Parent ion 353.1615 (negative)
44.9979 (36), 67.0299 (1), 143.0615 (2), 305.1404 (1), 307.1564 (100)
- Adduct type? [M+HCOO]-
- Candidate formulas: C14H25FO6 (-0.7 ppm), C10H24N6O3S (+0.8 ppm), C18H20N4O (-1.3 ppm), C13H20F4N4 (+2.9 ppm), C17H24O5 (+3.0 ppm); 12 CHNOPSFCl formulas within 5 ppm
- Proposed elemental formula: C18H20N4O
- SMILES: c1cccc2nccc(NC3CC(Cn4cccn4)CC3O)c12
- So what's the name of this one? rac-(1R,2R)-4-[(1H-pyrazol-1-yl)methyl]-2-[(quinolin-4-yl)amino]cyclopentan-1-ol
- Which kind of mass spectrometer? Orbitrap ID-X
- CE: 20% (normalized)
